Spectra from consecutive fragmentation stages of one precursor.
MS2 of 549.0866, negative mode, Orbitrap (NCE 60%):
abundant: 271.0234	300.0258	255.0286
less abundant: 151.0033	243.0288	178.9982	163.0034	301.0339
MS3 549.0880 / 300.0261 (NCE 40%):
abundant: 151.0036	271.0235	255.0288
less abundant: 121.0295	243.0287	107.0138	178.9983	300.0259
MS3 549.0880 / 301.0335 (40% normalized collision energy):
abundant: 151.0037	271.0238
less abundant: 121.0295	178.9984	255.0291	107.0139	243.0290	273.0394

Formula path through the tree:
C24H21O15-, minus C9H13O8 gives C15H8O7-
C24H21O15-, minus C9H12O8 gives C15H9O7-
adduct	[M-H]-
formula	C24H22O15
smiles	O=C(O)CC(=O)OCC1OC(Oc2c(-c3ccc(O)c(O)c3)oc3cc(O)cc(O)c3c2=O)C(O)C(O)C1O
name	Quercetin 3-O-malonylglucoside
reported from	Morus alba
